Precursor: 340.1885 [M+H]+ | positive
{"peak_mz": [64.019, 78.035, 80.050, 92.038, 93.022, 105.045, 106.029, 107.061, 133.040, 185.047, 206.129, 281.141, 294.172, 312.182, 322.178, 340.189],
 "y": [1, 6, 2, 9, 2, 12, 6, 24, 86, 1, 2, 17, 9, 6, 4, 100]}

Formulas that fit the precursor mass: C14H30FN3OS2 (-0.6 ppm), C17H21N7O (+1.4 ppm), C9H22F5N7O (+1.8 ppm), C16H25N3O5 (+5.3 ppm); 34 CHNOPSFCl formulas within 10 ppm. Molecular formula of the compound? C17H21N7O. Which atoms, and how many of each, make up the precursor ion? C17H22N7O+. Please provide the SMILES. Cn1nnc2cc(C(=O)Nc3cc(C4CCCCCC4)[nH]n3)cnc21. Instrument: Bruker timsTOF Pro 2. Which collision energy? 20/40/60 eV combined. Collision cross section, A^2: 193.3.
